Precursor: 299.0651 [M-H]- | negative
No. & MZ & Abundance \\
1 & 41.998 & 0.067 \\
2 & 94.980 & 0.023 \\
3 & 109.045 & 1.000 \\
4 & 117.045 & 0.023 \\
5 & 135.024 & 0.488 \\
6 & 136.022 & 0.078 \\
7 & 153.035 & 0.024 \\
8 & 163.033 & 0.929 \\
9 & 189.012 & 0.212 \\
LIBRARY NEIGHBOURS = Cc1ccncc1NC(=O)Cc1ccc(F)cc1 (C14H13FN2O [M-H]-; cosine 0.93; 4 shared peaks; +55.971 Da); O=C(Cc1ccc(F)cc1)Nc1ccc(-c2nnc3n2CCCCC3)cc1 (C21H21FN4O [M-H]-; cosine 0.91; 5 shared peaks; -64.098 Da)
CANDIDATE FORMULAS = C16H13FN2OS (-3.0 ppm), C11H16N4O2S2 (+3.0 ppm), C8H15ClF2N6S (-3.9 ppm), C11H16F3O4P (-4.8 ppm); 31 CHNOPSFCl formulas within 5 ppm
FORMULA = C16H13FN2OS
FRAGMENTS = 189.012 C9H5N2OS-, 163.033 C8H7N2S-, 136.022 C7H6NS-, 109.045 C7H6F-, 41.998 CNO-
DIAGNOSTIC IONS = 41.998 = cyanate
SMILES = Cc1nc2ccc(NC(=O)Cc3ccc(F)cc3)cc2s1
INSTRUMENT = Orbitrap ID-X
COLLISION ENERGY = 60% (normalized)
